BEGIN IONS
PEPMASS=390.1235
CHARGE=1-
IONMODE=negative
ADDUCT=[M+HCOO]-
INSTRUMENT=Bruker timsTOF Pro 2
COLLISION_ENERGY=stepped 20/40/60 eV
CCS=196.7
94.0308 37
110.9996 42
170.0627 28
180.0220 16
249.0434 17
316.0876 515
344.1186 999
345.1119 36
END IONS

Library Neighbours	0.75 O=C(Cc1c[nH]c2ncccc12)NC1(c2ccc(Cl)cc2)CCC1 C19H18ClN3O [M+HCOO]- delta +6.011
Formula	C18H20ClN3O2
Fragments	344.1186 C18H19ClN3O2-, 316.0876 C16H15ClN3O2-, 110.9996 C6H4Cl-
Smiles	n1c(C2CC2)noc1CCC(=O)NC1(c2ccc(Cl)cc2)CCC1
Name	N-[1-(4-chlorophenyl)cyclobutyl]-3-(3-cyclopropyl-1,2,4-oxadiazol-5-yl)propanamide
